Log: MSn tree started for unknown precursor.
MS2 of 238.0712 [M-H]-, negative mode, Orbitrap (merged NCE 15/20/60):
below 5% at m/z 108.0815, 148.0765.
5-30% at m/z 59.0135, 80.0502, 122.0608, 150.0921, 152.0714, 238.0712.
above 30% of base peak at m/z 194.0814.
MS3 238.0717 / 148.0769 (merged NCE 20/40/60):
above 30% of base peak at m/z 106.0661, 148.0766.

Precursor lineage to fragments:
C11H12NO5-, minus C2H2O4 gives C9H10NO-
Formula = C11H13NO5
Smiles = CC(=O)c1[nH]cc(CCC(=O)O)c1CC(=O)O
